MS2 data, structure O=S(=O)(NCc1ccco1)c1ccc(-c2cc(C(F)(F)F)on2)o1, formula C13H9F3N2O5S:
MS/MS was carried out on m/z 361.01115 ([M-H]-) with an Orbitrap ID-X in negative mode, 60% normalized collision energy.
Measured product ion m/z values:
**low, <5%** 107.04967 / 187.01141
**mid, 5-30%** 64.96967 [HO2S-] / 68.99515 [CF3-]
**high, >30%** 65.99790 [C3NO-] / 136.00082
